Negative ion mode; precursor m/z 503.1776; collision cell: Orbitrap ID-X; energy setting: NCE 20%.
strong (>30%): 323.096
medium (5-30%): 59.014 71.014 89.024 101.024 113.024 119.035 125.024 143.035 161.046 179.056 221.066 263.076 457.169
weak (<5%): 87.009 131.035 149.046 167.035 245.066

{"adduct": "[M+HCOO]-", "neutral_mass": "458.1788", "precursor_ion": "C22H31O13-", "fragments": "221.066 C8H13O7-; 179.056 C6H11O6-; 119.035 C4H7O4-; 101.024 C4H5O3-; 89.024 C3H5O3-", "diagnostic_ions": "113.024 = hexuronic-acid or hexose ring fragment; 59.014 = acetate or sugar cross-ring ion", "formula": "C21H30O11", "rdbe": "7", "class": "Organic oxygen compounds > Organooxygen compounds > Carbohydrates and carbohydrate conjugates", "groups": "alcohol, glycoside, benzene ring", "smiles": "C=CCc1ccc(OC2OC(COC3OC(CO)C(O)C(O)C3O)C(O)C(O)C2O)cc1", "name": "2-(hydroxymethyl)-6-[[3,4,5-trihydroxy-6-(4-prop-2-enylphenoxy)oxan-2-yl]methoxy]oxane-3,4,5-triol"}
